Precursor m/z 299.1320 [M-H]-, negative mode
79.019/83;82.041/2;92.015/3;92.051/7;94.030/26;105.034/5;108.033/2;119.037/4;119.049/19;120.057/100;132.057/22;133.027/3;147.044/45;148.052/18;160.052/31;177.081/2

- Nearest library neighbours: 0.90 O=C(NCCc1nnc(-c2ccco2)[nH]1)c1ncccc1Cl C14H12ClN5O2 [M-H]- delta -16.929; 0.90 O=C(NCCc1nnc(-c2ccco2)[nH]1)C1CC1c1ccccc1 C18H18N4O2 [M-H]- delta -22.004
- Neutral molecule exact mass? 300.1386
- What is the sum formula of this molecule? C16H17FN4O
- Give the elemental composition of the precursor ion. C16H16FN4O-
- Annotate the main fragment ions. 160.052 C8H6N3O-, 148.052 C7H6N3O-, 147.044 C7H5N3O-, 132.057 C7H6N3-, 120.057 C6H6N3-
- Structure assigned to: [(5-fluoro-2-methylphenyl)methyl]({2-[5-(furan-2-yl)-4H-1,2,4-triazol-3-yl]ethyl})amine
- Enter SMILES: Cc1ccc(F)cc1CNCCc1nnc(-c2ccco2)[nH]1
- MS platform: Bruker timsTOF Pro 2
- Collision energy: 60 eV
- Collision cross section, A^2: 174.1
